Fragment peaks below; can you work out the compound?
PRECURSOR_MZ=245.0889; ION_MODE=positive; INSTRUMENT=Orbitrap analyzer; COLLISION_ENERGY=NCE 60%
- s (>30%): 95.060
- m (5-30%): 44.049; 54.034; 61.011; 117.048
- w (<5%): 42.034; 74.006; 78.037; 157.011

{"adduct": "[M+H]+", "formula": "C9H16N4S2", "class": "Azoles / Imidazoles", "groups": "thioether; imidazole", "smiles": "CN=C(S)NCCSCc1nc[nH]c1C", "name": "Metiamide"}
